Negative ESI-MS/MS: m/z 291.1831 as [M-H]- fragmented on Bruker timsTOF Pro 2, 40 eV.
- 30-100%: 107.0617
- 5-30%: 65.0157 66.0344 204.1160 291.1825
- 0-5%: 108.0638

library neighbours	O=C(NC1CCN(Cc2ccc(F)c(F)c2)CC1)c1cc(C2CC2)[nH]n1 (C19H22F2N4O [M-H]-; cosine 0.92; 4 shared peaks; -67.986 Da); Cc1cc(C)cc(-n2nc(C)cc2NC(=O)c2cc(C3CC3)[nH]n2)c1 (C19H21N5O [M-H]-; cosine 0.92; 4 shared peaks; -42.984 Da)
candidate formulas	C15H24N4O2 (+1.5 ppm), C12H25FN4O3 (-2.4 ppm), C14H28O6 (+6.1 ppm), C12H28N4O2S (-10.0 ppm); 11 CHNOPSFCl formulas within 10 ppm
formula	C15H24N4O2
precursor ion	C15H23N4O2-
smiles	CC(C)(CNC(=O)c1cc(C2CC2)[nH]n1)N1CCOCC1
